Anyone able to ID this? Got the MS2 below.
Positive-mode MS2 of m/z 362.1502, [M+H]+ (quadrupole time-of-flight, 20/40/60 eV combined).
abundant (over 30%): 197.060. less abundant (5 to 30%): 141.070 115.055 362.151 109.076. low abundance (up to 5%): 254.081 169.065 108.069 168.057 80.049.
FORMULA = C21H19N3O3
SMILES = c1cnccc1CNC(=O)CNC(=O)c1ccc(Oc2ccccc2)cc1
